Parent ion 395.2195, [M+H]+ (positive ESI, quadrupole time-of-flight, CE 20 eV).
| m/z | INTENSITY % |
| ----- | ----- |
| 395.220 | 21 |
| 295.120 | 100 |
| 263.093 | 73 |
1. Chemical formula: C21H26N6O2
2. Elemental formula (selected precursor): C21H27N6O2+
3. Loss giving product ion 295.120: C5H12N2
4. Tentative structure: COc1ccc(CN2CCN(C)CC2)cc1NC(=O)c1ccnc2c1ncn2C
